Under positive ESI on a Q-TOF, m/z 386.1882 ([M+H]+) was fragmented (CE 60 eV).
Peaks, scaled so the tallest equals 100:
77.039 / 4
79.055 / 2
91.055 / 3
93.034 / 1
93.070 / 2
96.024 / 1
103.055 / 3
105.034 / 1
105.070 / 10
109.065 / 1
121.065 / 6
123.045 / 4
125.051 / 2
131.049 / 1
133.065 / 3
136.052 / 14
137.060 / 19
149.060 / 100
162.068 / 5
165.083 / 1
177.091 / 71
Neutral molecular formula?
C21H24FN3O3
Structural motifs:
amide, aniline nitrogen, benzene ring, pyridine, pyrrolidine, aryl fluoride
Translate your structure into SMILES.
CC(C)(C(=O)NC1CCN(c2ncccc2F)C1)c1ccc2c(c1)OCCO2
